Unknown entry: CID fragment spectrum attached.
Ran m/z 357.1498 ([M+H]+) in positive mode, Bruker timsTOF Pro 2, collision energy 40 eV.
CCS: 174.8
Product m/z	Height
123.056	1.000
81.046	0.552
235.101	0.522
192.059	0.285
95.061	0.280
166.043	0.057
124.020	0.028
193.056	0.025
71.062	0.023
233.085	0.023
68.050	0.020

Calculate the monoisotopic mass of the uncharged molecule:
356.1419
PRECURSOR_FORMULA:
C17H21N6OS+
Top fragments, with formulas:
235.101 C11H15N4S+; 192.059 C9H10N3S+; 166.043 C7H8N3S+; 123.056 C6H7N2O+; 95.061 C5H7N2+; 81.046 C4H5N2+
Annotate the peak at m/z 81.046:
C4H5N2+
Lost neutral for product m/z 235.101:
C6H6N2O
What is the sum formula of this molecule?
C17H20N6OS
From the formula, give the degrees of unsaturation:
11
Q: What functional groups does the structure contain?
amide, aniline nitrogen, piperazine, thiophene, imidazole, pyrimidine
Proposed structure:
Cc1cc2c(N3CCN(C(=O)CCc4c[nH]cn4)CC3)ncnc2s1
